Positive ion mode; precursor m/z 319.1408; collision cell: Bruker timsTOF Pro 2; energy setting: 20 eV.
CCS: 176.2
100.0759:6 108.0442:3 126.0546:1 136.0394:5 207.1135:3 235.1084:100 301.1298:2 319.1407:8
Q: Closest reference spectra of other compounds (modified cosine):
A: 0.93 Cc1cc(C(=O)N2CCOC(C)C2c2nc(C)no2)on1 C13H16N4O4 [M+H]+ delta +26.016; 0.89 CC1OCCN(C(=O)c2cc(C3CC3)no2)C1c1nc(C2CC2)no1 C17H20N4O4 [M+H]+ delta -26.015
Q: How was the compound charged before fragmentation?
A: [M+H]+
Q: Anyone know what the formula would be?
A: C15H18N4O4
Q: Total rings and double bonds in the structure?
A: 9
Q: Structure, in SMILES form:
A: Cc1noc(C2C(C)OCCN2C(=O)c2cc(C3CC3)no2)n1
Q: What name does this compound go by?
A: (2R,3S)-4-(3-cyclopropyl-1,2-oxazole-5-carbonyl)-2-methyl-3-(3-methyl-1,2,4-oxadiazol-5-yl)morpholine
